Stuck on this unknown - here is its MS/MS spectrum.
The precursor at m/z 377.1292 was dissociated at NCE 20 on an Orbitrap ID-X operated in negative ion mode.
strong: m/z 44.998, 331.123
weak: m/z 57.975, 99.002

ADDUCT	[M+HCOO]-
FORMULA	C16H20N4O2S
SMILES	Cc1nnc(N2CC(NC(=O)c3ccc(OC(C)C)cc3)C2)s1
